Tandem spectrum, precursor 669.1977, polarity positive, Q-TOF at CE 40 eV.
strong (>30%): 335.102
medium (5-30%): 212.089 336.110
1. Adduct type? [2M+H]+
2. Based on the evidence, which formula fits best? C14H14F4N2O3
3. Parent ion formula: C28H29F8N4O6+
4. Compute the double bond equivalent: 7
5. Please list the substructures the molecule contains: amide, lactam, benzene ring
6. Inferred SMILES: O=C(NC1CCCN(c2ccc(OC(F)F)cc2)C1=O)C(F)F
7. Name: N-{1-[4-(difluoromethoxy)phenyl]-2-oxopiperidin-3-yl}-2,2-difluoroacetamide
